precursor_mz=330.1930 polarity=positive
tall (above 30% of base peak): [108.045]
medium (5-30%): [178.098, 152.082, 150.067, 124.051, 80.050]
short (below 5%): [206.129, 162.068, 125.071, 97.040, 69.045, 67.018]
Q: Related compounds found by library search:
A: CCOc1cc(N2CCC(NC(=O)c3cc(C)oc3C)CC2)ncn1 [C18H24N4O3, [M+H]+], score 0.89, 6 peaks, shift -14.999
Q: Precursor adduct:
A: [M+H]+
Q: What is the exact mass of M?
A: 329.1852
Q: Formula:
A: C17H23N5O2
Q: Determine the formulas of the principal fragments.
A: 178.098 C9H12N3O+, 152.082 C7H10N3O+, 150.067 C7H8N3O+, 124.051 C5H6N3O+, 108.045 C6H6NO+, 97.040 C4H5N2O+, 80.050 C5H6N+
Q: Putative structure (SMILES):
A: CCn1ccnc(N2CCC(NC(=O)c3cc[nH]c3C)CC2)c1=O
Q: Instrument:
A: Bruker timsTOF Pro 2
Q: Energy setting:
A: 60 eV
Q: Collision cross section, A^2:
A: 180.1
